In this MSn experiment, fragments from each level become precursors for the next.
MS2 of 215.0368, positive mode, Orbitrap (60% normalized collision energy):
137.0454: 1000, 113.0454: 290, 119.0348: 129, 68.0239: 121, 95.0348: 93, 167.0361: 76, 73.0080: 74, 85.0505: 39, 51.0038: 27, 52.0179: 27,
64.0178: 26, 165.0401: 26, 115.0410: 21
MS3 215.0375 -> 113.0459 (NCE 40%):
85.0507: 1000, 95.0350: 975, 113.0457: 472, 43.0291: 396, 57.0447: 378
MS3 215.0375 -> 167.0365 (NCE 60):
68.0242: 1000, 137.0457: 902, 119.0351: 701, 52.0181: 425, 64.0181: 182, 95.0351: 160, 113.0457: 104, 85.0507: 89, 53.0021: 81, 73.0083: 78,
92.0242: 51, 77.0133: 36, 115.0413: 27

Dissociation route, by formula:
C7H5F2N4O2+ -(CHFO)-> C6H4FN4O+
Which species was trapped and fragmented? [M+H]+. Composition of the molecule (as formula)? C7H4F2N4O2. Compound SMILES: O=C(O)c1cnc2ncnn2c1C(F)F.
